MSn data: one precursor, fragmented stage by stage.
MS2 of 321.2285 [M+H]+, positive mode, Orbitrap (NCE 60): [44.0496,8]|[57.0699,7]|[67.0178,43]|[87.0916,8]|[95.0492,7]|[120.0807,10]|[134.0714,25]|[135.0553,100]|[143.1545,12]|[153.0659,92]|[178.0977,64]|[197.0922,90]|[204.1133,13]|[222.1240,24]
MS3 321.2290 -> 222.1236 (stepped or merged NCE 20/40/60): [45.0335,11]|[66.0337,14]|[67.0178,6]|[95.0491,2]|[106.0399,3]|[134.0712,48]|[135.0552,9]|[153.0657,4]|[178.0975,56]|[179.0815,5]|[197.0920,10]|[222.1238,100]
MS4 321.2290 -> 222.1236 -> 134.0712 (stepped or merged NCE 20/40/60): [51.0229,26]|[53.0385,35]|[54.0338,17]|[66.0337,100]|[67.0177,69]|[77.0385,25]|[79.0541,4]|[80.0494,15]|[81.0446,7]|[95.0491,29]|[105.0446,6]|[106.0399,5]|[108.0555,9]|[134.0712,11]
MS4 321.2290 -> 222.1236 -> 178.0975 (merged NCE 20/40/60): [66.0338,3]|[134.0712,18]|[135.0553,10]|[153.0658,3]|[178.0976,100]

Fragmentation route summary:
C17H29N4O2+ -(C6H13N)-> C11H16N3O2+ -(C4H8O2)-> C7H8N3+
C17H29N4O2+ -(C6H13N)-> C11H16N3O2+ -(C2H4O)-> C9H12N3O+
1. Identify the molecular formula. C17H28N4O2
2. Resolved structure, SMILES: CC(C)CN1CCN(C(=O)c2n[nH]c3c2CC(C)OC3C)CC1
